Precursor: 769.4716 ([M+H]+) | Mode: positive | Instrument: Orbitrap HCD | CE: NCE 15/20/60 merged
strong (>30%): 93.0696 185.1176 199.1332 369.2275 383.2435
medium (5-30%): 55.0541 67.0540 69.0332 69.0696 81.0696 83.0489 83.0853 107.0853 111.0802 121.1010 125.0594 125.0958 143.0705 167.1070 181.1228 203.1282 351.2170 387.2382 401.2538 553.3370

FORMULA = C41H68O13
SMILES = CCC(O)CC1CCC(C(C)C(=O)OC(C)CC2CCC(C(C)C(=O)OC(C)CC3CCC(C(C)C(=O)OC(C)CC4CCC(C(C)C(=O)O)O4)O3)O2)O1
